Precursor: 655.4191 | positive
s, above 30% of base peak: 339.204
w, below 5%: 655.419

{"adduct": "[2M+Na]+", "formula": "C19H28N2O2", "instrument": "Bruker timsTOF Pro 2", "collision_energy": "20 eV", "ccs": "260.1"}
